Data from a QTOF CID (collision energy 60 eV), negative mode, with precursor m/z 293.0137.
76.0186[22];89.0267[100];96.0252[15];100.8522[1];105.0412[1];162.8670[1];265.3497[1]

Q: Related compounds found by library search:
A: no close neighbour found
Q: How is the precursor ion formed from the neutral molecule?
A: [M-H]-
Q: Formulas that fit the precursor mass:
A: C13H8ClFN2O3 (+0.8 ppm), C8H10F4O5S (+8.4 ppm), C10H6N4O7 (-9.1 ppm); 71 CHNOPSFCl formulas within 10 ppm
Q: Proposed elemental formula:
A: C13H8ClFN2O3
Q: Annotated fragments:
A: 96.0252 C5H3FN-; 89.0267 C6H3N-; 76.0186 C5H2N-
Q: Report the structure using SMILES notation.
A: c1ncc(C(=O)Nc2cc(Cl)cc(C(=O)O)c2)cc1F
Q: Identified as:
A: 3-chloro-5-(5-fluoropyridine-3-amido)benzoic acid
